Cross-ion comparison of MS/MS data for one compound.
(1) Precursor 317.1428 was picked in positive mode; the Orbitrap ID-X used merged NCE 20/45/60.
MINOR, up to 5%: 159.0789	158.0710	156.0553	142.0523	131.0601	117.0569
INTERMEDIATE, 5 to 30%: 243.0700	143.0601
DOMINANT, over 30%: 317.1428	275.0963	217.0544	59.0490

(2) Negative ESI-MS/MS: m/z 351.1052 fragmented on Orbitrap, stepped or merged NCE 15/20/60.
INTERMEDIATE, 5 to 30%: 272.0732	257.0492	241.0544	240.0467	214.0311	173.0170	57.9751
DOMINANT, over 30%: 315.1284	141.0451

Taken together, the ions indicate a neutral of 316.1355 from 317.1428 as [M+H]+, 316.1358 from 351.1052 as [M+Cl]-.
1. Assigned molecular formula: C16H20N4OS
2. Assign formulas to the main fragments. from the [M+Cl]- precursor, 315.1284 C16H19N4OS-; 272.0732 C13H12N4OS-
3. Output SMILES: COCCn1c(SC(C)C)nnc1-c1c[nH]c2ccccc12
